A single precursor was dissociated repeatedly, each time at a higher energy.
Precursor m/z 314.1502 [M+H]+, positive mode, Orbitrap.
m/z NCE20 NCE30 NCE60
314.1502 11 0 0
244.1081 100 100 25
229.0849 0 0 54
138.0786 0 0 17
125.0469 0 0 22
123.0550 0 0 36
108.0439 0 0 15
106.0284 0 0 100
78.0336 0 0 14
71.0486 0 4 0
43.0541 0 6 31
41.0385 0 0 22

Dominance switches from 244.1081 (C13H14N3O2+) to 106.0284 (C6H4NO+) across the collision energy range.
- Neutral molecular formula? C17H19N3O3
- Best-matching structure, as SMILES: c1ccncc1C(=O)Nc1ccc(NC(=O)C(C)C)c(OC)c1
